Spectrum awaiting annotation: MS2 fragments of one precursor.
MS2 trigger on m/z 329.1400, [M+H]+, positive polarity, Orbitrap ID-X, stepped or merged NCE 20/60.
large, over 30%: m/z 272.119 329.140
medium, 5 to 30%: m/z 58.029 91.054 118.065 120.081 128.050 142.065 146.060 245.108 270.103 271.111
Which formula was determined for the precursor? C20H17N4O+. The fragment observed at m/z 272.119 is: C18H14N3+. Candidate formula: C20H16N4O. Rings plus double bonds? 15. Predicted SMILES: CNC(=O)c1ccc(-c2cnc3cnc(-c4ccccc4)cn23)cc1. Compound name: AZ32.
